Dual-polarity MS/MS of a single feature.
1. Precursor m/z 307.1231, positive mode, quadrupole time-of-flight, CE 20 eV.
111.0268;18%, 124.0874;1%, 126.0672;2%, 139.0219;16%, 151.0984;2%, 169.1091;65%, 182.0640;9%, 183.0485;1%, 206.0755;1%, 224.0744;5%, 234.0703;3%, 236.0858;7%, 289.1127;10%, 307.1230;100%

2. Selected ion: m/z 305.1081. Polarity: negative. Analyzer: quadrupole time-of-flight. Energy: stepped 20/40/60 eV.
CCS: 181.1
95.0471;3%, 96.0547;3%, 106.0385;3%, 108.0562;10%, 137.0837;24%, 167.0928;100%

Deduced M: 306.1158 from 307.1231 as [M+H]+, 306.1154 from 305.1081 as [M-H]-.
Formula	C14H18N4O2S
Fragments	from the [M-H]- precursor, 167.0928 C7H11N4O-, 137.0837 C6H9N4-, 108.0562 C5H6N3-
Smiles	Cc1n[nH]c(C2CN(C(=O)C(C)c3cccs3)CCO2)n1
